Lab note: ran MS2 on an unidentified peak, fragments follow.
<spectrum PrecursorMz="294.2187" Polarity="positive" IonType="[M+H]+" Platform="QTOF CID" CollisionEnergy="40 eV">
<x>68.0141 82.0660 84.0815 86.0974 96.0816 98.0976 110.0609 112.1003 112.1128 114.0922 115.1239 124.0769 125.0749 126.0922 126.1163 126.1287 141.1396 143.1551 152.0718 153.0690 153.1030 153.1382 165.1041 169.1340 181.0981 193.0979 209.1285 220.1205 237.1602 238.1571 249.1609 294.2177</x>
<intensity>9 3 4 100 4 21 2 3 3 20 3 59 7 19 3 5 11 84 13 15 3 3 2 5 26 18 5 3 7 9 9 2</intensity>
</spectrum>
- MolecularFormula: C16H27N3O2
- What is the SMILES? CCC(C)c1cc(C(=O)N2CC(C)N(CC)CC2C)on1
- Proper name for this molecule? 1-[3-(butan-2-yl)-1,2-oxazole-5-carbonyl]-4-ethyl-2,5-dimethylpiperazine
